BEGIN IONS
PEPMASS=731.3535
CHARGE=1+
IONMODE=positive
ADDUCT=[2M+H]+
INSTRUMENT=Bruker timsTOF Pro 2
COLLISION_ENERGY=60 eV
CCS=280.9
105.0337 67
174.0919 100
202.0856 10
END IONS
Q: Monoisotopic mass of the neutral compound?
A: 365.1739
Q: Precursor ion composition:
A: C42H47N6O6+
Q: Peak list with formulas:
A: 202.0856 C12H12NO2+, 174.0919 C11H12NO+, 105.0337 C7H5O+
Q: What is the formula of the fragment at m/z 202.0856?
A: C12H12NO2+
Q: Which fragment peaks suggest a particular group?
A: 105.0337 = benzoyl
Q: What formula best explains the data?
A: C21H23N3O3
Q: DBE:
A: 12
Q: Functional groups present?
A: amide, benzene ring, pyrrolidine
Q: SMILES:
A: CCNC(=O)c1ccc(NC(=O)C2CCCN2C(=O)c2ccccc2)cc1
